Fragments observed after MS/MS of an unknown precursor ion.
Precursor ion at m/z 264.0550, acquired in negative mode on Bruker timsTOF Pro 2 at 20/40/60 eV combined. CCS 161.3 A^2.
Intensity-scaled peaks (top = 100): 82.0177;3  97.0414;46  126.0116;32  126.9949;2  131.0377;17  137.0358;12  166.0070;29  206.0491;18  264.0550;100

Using [M-H]-, the arithmetic 264.0550 + 1.0073 gives 265.0623 Da for M.
Taking C12H12ClN3O2 from the 27 candidates at 10 ppm (+1.8 ppm error, RDBE 8).
Diagnostic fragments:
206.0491 C10H9ClN3-, loss of C2H2O2
166.0070 C8H5ClNO-, loss of C4H6N2O
137.0358 C6H5N2O2-, loss of C6H6ClN
126.0116 C6H5ClN-, loss of C6H6N2O2
97.0414 C4H5N2O-, loss of C8H6ClNO
Product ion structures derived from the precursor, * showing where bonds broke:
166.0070 *CC(=O)Nc1cccc(Cl)c1
137.0358 *C(=O)COc1cnn(C)c1
126.0116 *Nc1cccc(Cl)c1
97.0414 *Oc1cnn(C)c1
Everything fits N-(3-chlorophenyl)-2-[(1-methyl-1H-pyrazol-4-yl)oxy]acetamide, C12H12ClN3O2, SMILES Cn1cc(OCC(=O)Nc2cccc(Cl)c2)cn1.
